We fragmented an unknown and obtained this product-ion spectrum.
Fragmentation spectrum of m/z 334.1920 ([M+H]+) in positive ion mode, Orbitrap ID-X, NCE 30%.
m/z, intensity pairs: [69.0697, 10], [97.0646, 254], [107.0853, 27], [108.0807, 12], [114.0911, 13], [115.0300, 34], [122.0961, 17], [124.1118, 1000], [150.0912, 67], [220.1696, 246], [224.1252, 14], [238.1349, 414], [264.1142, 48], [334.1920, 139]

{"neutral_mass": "333.1853", "precursor_ion": "C18H25FN3O2+", "fragments": "238.1349 C12H17FN3O+; 124.1118 C8H14N+; 97.0646 C6H9O+", "formula": "C18H24FN3O2", "rdbe": "8", "groups": "amide, pyrrolidine, pyrimidine, aryl fluoride", "name": "2-{[2-(2,2-dimethylcyclopropanecarbonyl)-octahydrocyclopenta[c]pyrrol-3a-yl]methoxy}-5-fluoropyrimidine", "smiles": "CC1(C)CC1C(=O)N1CC2CCCC2(COc2ncc(F)cn2)C1"}
